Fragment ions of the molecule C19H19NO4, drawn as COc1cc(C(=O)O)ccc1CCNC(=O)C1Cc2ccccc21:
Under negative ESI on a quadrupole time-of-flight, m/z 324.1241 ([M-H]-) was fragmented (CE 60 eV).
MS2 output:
106.0417, 999 C7H6O-
116.0507, 555 C8H6N-
118.0446, 791 C8H6O-
130.0424, 241 C9H6O-
144.0472, 776 C9H6NO-
146.0611, 395 C9H8NO-
156.0805, 22 C11H10N-
183.0109, 165
235.0772, 392
271.0031, 29
